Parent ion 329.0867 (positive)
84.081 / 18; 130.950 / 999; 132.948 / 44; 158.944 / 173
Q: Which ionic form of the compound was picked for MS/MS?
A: [M+H]+
Q: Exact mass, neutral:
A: 328.0786
Q: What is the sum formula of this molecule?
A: C14H21BrN2O2
Q: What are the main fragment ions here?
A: 158.944 C5H4BrO+, 130.950 C4H4Br+
Q: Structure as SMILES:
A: CC(C)C(=O)NC1CCCN(Cc2ccc(Br)o2)C1
Q: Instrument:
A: Bruker timsTOF Pro 2
Q: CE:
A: 60 eV
Q: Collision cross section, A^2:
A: 174.6
